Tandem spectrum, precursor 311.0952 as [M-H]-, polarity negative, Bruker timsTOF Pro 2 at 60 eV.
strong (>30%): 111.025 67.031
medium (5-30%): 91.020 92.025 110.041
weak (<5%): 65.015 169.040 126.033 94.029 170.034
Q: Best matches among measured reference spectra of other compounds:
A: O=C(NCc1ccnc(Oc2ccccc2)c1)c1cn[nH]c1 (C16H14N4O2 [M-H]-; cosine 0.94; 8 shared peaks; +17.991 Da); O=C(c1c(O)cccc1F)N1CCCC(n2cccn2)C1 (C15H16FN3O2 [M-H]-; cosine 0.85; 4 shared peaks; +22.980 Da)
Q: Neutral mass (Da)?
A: 312.1023
Q: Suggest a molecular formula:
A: C16H13FN4O2
Q: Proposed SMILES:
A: O=C(NCc1ccnc(Oc2ccc(F)cc2)c1)c1cn[nH]c1
Q: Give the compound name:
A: N-{[2-(4-fluorophenoxy)pyridin-4-yl]methyl}-1H-pyrazole-4-carboxamide
